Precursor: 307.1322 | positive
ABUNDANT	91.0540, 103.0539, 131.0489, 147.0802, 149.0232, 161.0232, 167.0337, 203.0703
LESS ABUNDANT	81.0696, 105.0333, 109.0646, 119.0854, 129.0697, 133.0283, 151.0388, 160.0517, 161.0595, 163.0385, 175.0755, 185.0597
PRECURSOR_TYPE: [M+H]+
State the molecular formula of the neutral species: C20H18O3
Can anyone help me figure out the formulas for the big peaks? 203.0703 C12H11O3+, 161.0595 C10H9O2+, 161.0232 C9H5O3+, 147.0802 C10H11O+, 131.0489 C9H7O+, 129.0697 C10H9+, 103.0539 C8H7+, 91.0540 C7H7+
Are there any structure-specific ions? 91.0540 = benzyl/tropylium
Class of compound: Linear 1,3-diarylpropanoids / Chalcones and dihydrochalcones
State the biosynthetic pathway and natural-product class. Shikimates and Phenylpropanoids; Flavonoids
functional_groups: ketone, phenol, benzene ring
SMILES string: CC1(C)C=Cc2c(ccc(C(=O)C=Cc3ccccc3)c2O)O1
Which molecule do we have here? lonchocarpin
Usual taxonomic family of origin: Fabaceae
Instrument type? Orbitrap ID-X
Which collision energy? 60% (normalized)
